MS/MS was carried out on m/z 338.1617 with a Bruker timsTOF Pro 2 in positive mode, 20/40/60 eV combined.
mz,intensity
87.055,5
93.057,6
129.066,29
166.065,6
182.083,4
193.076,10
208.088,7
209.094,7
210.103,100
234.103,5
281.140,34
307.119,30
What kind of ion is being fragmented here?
[M+H]+
If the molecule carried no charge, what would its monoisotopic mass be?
337.1539
What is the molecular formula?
C18H19N5O2
Determine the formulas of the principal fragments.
307.119 C17H15N4O2+; 281.140 C16H17N4O+; 234.103 C15H12N3+; 210.103 C13H12N3+; 208.088 C13H10N3+; 193.076 C13H9N2+; 129.066 C5H9N2O2+; 93.057 C6H7N+
Molecular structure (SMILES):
CNC(=O)NCCC(=O)Nc1ccc(-n2ncc3ccccc32)cc1
Putative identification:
N-[4-(1H-indazol-1-yl)phenyl]-3-[(methylcarbamoyl)amino]propanamide
